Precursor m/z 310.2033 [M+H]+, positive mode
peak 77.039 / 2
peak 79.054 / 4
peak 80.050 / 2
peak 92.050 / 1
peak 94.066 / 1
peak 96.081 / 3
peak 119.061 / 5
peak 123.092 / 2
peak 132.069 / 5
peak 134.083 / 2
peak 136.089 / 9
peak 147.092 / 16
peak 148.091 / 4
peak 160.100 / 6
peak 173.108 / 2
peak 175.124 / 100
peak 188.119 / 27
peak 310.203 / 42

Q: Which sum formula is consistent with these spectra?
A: C18H23N5
Q: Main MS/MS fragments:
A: 188.119 C11H14N3+, 175.124 C11H15N2+, 160.100 C10H12N2+, 147.092 C9H11N2+, 136.089 C7H10N3+, 132.069 C8H8N2+, 119.061 C7H7N2+
Q: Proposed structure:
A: c1cc(N2CCCC2c2nc3c([nH]2)CCCC3)nc(C2CC2)n1
Q: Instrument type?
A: Bruker timsTOF Pro 2
Q: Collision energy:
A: 20/40/60 eV combined
Q: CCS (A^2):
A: 177.4
